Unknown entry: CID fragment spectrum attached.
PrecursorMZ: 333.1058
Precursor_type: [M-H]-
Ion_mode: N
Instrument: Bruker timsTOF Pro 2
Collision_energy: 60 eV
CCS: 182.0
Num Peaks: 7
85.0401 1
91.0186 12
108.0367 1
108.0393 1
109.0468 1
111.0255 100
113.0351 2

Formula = C17H16F2N2O3
Groups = amide; benzene ring; aryl fluoride
Smiles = CC(NC(=O)c1ccc(F)c(COc2ccc(F)cc2)c1)C(N)=O
